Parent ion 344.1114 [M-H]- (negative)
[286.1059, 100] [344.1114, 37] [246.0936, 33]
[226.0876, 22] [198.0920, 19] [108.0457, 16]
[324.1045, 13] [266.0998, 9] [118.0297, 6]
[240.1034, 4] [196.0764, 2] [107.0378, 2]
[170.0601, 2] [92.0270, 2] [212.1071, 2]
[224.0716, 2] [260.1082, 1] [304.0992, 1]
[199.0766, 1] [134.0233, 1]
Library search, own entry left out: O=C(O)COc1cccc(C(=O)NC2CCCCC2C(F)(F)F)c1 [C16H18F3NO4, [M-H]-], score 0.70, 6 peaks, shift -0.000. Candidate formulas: C16H18F3NO4 (-0.3 ppm), C19H17F2NO3 (+3.0 ppm), C13H19N3O8 (+4.2 ppm), C11H22ClF2N5OS (-4.3 ppm); 69 CHNOPSFCl formulas within 10 ppm. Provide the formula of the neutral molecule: C16H18F3NO4. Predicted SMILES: O=C(O)COc1cccc(NC(=O)C2CCCCC2C(F)(F)F)c1. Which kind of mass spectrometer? Bruker timsTOF Pro 2. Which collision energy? stepped 20/40/60 eV. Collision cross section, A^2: 184.6.
